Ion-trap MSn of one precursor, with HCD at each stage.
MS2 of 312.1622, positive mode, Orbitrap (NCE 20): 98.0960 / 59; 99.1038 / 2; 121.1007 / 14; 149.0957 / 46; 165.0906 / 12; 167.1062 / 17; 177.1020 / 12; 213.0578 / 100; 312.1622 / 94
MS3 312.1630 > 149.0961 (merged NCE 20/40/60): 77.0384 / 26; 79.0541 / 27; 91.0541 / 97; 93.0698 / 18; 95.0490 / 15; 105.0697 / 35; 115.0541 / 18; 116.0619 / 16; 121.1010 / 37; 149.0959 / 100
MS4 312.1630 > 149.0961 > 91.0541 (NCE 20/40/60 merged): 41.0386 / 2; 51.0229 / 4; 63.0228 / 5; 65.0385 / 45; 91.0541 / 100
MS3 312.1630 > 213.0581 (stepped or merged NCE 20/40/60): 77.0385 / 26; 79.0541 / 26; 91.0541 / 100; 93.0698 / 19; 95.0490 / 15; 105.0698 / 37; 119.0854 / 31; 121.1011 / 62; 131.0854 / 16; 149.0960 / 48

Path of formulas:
C16H26NO3S+ -(C6H13NO2S)-> C10H13O+ -(C3H6O)-> C7H7+
C16H26NO3S+ -(C6H13N)-> C10H13O3S+
{"adduct": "[M+H]+", "formula": "C16H25NO3S", "smiles": "COc1c(C)cc(S(=O)(=O)N2CCCCCC2)c(C)c1C", "name": "1-(4-methoxy-2,3,5-trimethylbenzenesulfonyl)azepane"}
